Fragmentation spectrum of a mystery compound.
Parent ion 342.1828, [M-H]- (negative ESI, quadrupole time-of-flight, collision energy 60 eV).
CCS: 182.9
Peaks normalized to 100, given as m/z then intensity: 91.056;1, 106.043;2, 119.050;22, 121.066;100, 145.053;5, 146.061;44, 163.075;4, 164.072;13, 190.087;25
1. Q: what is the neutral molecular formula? C19H25N3O3
2. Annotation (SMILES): Cc1cc(C)c(O)c(C(=O)NC2CCc3c(nc(C)n3CCO)C2)c1
3. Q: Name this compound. 2-hydroxy-N-[1-(2-hydroxyethyl)-2-methyl-4,5,6,7-tetrahydro-1H-1,3-benzodiazol-5-yl]-3,5-dimethylbenzamide
